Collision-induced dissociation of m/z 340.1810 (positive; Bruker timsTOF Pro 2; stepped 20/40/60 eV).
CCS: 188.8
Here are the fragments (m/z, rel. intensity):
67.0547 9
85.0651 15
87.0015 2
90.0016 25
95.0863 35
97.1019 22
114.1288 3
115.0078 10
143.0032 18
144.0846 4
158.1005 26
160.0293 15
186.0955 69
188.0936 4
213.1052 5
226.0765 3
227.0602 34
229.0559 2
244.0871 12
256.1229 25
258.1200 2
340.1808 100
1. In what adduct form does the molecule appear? [M+H]+
2. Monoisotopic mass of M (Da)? 339.1729
3. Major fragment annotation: 227.0602 C8H11N4O2S+, 186.0955 C9H16NOS+, 158.1005 C8H16NS+, 95.0863 C7H11+, 90.0016 C2H4NOS+
4. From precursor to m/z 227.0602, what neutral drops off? C7H15N
5. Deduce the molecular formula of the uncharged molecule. C15H25N5O2S
6. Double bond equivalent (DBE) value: 6
7. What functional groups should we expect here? amide, thioether
8. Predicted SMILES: CC1CCC(NC(=O)CSc2nnnn2C2CCOCC2)CC1
